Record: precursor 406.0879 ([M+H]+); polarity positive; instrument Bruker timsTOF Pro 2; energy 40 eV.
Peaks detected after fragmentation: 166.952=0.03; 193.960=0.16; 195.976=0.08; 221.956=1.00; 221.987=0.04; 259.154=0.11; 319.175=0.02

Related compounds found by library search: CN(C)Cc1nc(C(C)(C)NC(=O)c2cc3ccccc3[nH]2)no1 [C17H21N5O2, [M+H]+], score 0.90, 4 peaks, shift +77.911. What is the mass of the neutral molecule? 405.0800. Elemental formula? C17H20BrN5O2. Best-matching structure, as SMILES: O=C(NC(C)(C)c1noc(CN(C)C)n1)c1cc2ccc(Br)cc2[nH]1.
